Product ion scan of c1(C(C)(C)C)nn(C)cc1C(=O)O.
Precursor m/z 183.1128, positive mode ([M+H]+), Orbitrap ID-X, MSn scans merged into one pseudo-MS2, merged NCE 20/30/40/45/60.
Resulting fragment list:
strong (>30%): 183.113 [C9H15N2O2+]
medium (5-30%): 57.070 [C4H9+] 83.060 [C4H7N2+] 109.040 [C5H5N2O+] 127.050 [C5H7N2O2+] 149.071 [C8H9N2O+]
weak (<5%): 41.038 [C3H5+] 42.034
